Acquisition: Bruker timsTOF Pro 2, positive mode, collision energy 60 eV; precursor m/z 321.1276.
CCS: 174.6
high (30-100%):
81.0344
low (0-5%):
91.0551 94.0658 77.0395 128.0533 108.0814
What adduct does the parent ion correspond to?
[M+H]+
If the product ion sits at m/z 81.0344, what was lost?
C11H16N2O2S
State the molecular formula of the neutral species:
C16H20N2O3S
Functional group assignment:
amide, thioether, furan
What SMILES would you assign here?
S(CC(=O)N(C)Cc1ccco1)Cc1noc2c1CCCC2
